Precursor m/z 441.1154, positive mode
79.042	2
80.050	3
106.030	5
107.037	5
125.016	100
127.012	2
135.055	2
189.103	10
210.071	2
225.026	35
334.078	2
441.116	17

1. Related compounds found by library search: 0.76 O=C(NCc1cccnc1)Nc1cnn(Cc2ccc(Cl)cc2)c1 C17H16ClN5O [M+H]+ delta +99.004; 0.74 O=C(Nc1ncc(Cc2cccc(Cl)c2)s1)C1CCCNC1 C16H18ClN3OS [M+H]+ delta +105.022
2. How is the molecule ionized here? [M+H]+
3. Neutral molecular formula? C22H21ClN4O2S
4. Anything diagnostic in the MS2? 125.016 = chlorobenzyl
5. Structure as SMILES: O=C(N=c1sccn1Cc1ccccc1Cl)C1CCN(C(=O)c2ccncc2)CC1
6. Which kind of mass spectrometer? Bruker timsTOF Pro 2
7. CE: 40 eV
8. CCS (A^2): 193.7
